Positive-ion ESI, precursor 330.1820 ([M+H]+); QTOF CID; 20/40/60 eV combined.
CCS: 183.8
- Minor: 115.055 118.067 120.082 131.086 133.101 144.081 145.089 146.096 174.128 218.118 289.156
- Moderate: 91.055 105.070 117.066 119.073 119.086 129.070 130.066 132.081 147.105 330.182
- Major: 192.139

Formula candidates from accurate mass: C10H25ClFN7O2 (+1.5 ppm), C18H23N3O3 (+2.4 ppm), C17H28ClNO3 (-3.2 ppm), C14H27F3NO2P (+4.8 ppm), C14H29ClFNO4 (-6.7 ppm); 36 CHNOPSFCl formulas within 10 ppm
From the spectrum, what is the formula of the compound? C18H23N3O3
Ion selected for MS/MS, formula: C18H24N3O3+
Product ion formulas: 192.139 C12H18NO+, 147.105 C10H13N+, 132.081 C9H10N+, 130.066 C9H8N+, 119.086 C9H11+
Tentative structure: CCc1ccc(C2CN(C(=O)NCc3cc(C)no3)CCO2)cc1
Name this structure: 2-(4-ethylphenyl)-N-[(3-methyl-1,2-oxazol-5-yl)methyl]morpholine-4-carboxamide
